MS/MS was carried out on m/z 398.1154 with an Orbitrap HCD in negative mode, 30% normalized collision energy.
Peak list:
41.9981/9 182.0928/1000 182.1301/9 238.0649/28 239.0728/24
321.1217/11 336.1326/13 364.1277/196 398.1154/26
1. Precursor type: [M-H]-
2. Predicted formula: C18H20F3N3O2S
3. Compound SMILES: NC(C(=O)Nc1ncc(Cc2ccc(C(F)(F)F)cc2)s1)C1CCOCC1
